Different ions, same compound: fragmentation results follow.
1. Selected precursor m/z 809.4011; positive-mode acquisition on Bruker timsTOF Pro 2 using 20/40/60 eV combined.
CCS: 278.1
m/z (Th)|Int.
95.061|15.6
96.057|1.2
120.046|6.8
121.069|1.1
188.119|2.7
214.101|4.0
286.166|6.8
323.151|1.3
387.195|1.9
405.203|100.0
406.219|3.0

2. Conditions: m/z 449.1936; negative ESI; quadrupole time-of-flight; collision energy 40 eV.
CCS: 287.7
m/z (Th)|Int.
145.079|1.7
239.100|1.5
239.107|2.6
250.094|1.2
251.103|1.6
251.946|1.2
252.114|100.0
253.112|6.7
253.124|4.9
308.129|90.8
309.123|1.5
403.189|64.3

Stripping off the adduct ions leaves 404.1969 from 809.4011 as [2M+H]+; 404.1954 from 449.1936 as [M+HCOO]-.
Chemical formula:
C22H24N6O2
Exercise: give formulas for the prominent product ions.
from the [M+HCOO]- precursor, 403.189 C22H23N6O2-, 252.114 C15H14N3O-
SMILES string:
Cc1ccc(NC(=O)c2ccc(NCc3nccn3C)cc2)cc1N1CCNC1=O
